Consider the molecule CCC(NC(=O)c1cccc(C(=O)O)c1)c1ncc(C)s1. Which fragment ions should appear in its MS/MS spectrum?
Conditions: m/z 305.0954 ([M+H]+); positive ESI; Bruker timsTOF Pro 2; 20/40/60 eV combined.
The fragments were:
abundant, 30-100%: 140.054 [C7H10NS+]
less abundant, 5-30%: 305.095 [C15H17N2O3S+], 149.024 [C8H5O3+], 112.022 [C5H6NS+], 73.011
low abundance, 0-5%: 142.050, 121.029 [C7H5O2+]
Collision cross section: 173.1
